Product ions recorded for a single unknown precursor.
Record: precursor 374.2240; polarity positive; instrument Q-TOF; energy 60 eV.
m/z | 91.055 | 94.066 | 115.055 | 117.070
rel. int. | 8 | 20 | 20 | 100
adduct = [M+H]+
neutral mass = 373.2154
precursor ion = C24H28N3O+
fragments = 117.070 C9H9+, 115.055 C9H7+, 94.066 C6H8N+, 91.055 C7H7+
diagnostic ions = 91.055 = benzyl/tropylium
formula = C24H27N3O
rdbe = 13
groups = urea, benzene ring
smiles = C1Cc2ccccc2C1N(Cc1ccc(C)cc1)C(=O)NCc1cccn1C
